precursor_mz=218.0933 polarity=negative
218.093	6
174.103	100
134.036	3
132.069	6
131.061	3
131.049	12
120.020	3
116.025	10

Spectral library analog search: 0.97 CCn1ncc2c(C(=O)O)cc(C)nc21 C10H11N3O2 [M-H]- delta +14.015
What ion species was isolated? [M-H]-
Which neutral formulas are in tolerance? C11H13N3O2 (-0.9 ppm), C6H14ClN7 (+3.0 ppm)
What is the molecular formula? C11H13N3O2
MS2 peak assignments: 174.103 C10H12N3-; 131.049 C7H5N3-; 116.025 C6H2N3-
Moieties: carboxylic acid; pyridine; pyrazole
Proposed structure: Cc1cc(C(=O)O)c2cnn(C(C)C)c2n1
MS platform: Orbitrap ID-X
Energy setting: stepped or merged NCE 20/30/60
